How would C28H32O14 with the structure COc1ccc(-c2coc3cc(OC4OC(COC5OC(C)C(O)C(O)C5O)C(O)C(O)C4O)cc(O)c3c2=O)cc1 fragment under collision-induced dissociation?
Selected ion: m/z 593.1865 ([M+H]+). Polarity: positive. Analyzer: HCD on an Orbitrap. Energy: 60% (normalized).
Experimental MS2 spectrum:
#Mass	I(rel)	Annotation
71.0488	50	C4H7O+
85.0280	46	C4H5O2+
123.0438	23	C7H7O2+
149.0231	31	C8H5O3+
152.0101	37	C7H4O4+
170.0207	31	C7H6O5+
229.0859	64
242.0576	24	C14H10O4+
253.0497	39	C15H9O4+
269.0443	20	C15H9O5+
270.0524	98	C15H10O5+
285.0761	999	C16H13O5+
